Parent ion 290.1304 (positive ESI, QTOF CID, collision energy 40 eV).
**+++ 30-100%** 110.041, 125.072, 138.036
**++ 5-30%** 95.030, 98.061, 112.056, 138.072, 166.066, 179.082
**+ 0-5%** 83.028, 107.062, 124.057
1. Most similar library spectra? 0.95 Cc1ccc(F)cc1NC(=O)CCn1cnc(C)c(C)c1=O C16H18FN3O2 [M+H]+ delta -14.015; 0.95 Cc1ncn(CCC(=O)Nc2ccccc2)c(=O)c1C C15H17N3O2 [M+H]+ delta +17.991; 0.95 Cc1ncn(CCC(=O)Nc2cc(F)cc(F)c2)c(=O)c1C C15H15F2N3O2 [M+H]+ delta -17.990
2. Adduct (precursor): [M+H]+
3. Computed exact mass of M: 289.1227
4. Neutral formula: C15H16FN3O2
5. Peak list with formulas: 166.066 C9H9FNO+; 138.036 C7H5FNO+; 110.041 C6H5FN+
6. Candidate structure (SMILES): Cc1ncn(CCC(=O)Nc2cccc(F)c2)c(=O)c1C
